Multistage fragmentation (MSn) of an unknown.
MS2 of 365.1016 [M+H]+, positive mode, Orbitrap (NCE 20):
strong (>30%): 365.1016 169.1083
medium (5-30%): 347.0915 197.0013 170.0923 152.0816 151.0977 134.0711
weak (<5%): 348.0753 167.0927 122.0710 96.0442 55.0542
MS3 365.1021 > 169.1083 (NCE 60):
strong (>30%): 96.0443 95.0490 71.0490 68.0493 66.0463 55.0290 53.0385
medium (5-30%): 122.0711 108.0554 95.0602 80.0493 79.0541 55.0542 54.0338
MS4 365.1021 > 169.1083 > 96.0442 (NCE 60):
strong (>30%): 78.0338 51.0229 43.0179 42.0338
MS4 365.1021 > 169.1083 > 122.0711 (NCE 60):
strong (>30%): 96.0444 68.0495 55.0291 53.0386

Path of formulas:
C14H17N6O4S+ -(C7H4N2O3S)-> C7H13N4O+ -(CH5NO)-> C6H8N3+
MolecularFormula: C14H16N6O4S
Translate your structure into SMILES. O=c1[nH]c2ccc(S(=O)(=O)NCc3nc(C4CCCO4)n[nH]3)cc2[nH]1
